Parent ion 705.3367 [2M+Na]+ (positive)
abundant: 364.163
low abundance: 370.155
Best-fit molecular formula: C19H23N3O3
Top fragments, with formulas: 364.163 C19H23N3NaO3+
Double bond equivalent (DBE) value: 10
Which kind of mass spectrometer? Bruker timsTOF Pro 2
Energy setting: stepped 20/40/60 eV
CCS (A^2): 262.1
